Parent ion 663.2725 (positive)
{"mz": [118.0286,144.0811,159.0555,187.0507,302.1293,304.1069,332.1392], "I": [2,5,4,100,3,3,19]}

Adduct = [2M+H]+
Formula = C20H17N3O2
Fragments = 332.1392 C20H18N3O2+, 304.1069 C18H14N3O2+, 187.0507 C10H7N2O2+, 159.0555 C9H7N2O+, 144.0811 C10H10N+
Smiles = Cc1nnc(-c2cccc(C(=O)N3CC4(CC4)c4ccccc43)c2)o1
Name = 1'-[3-(5-methyl-1,3,4-oxadiazol-2-yl)benzoyl]-1',2'-dihydrospiro[cyclopropane-1,3'-indole]
Instrument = Bruker timsTOF Pro 2
Collision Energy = 60 eV
Ccs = 255.4
